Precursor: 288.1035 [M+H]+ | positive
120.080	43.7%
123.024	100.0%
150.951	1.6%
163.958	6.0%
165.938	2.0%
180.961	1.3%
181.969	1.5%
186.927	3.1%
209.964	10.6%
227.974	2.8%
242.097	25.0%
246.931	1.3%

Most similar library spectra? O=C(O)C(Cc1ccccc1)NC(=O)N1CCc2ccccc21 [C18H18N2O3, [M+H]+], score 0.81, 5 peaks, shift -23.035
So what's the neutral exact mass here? 287.0958
State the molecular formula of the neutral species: C16H14FNO3
Fragment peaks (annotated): 242.097 C15H13FNO+; 123.024 C7H4FO+; 120.080 C8H10N+
Do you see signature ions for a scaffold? 120.080 = phenylalanine immonium
Can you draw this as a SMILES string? O=C(NC(Cc1ccccc1)C(=O)O)c1ccc(F)cc1
Which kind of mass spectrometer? Orbitrap ID-X
Which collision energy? NCE 20
